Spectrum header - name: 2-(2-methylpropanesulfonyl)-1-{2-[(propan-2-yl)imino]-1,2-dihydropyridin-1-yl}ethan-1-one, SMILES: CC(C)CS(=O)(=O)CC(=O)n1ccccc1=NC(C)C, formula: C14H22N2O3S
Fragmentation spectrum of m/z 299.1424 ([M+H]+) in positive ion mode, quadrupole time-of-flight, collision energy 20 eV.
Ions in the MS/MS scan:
- Intense, >30%: 137.108 257.096 299.143
- Moderate, 5-30%: 95.061 135.056 162.059 177.103 259.093
Ion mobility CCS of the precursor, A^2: 167.4
